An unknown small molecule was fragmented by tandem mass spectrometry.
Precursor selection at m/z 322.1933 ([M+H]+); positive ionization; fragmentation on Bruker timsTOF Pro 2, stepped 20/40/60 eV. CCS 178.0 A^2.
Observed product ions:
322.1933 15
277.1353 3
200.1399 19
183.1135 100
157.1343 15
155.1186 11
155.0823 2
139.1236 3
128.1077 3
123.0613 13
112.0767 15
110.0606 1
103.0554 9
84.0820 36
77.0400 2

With [M+H]+ as the ion type, we get M = 322.1933 - 1.0073 = 321.1860.
17 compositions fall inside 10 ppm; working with C17H24FN3O2 (+2.4 ppm; RDBE 7).
Working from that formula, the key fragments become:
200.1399 C9H18N3O2+, loss of C8H7F
183.1135 C9H15N2O2+, loss of C8H10FN
157.1343 C8H17N2O+, loss of C9H8FNO
112.0767 C6H10NO+, loss of C11H15FN2O
84.0820 C5H10N+, loss of C12H15FN2O2; tetrahydropyridinium (piperidine type)
The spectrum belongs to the C17H24FN3O2 compound CCNC(=O)C1CCCN(C(=O)NC(C)c2cccc(F)c2)C1.
